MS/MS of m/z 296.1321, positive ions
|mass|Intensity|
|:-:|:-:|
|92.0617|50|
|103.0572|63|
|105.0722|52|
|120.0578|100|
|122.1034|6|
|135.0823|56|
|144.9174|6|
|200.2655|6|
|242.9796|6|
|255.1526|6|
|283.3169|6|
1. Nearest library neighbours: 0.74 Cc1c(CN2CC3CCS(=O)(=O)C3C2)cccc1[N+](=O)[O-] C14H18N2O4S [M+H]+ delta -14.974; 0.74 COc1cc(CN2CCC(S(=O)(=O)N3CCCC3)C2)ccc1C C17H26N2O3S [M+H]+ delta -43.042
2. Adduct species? [M+H-NH3]+
3. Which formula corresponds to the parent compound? C15H24N2O3S
4. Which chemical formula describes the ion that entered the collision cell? C15H22NO3S+
5. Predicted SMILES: Cc1cc(S(=O)(=O)N2CCC(CN)CC2)c(C)cc1OC
6. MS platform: Bruker timsTOF Pro 2
7. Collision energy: 60 eV
8. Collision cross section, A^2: 163.4
